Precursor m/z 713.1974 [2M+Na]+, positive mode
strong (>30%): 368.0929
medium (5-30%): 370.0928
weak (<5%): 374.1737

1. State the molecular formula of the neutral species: C18H19NO4S
2. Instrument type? Bruker timsTOF Pro 2
3. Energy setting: 40 eV
4. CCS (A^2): 270.0
